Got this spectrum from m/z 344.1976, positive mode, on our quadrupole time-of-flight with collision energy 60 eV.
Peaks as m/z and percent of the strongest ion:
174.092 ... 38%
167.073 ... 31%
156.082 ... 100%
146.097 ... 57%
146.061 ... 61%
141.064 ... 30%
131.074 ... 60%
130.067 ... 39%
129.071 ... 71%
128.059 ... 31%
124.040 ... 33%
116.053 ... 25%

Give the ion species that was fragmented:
[M+H]+
Monoisotopic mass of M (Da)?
343.1896
Parent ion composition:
C19H26N3O3+
Which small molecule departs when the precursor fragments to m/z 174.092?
C8H14N2O2
Molecular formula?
C19H25N3O3
Calculate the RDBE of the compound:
9
Detected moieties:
amide, alcohol, tertiary amine, benzene ring, piperidine
Connectivity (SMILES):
CCc1ocnc1C(=O)Nc1cccc(CN2CCC(CO)CC2)c1
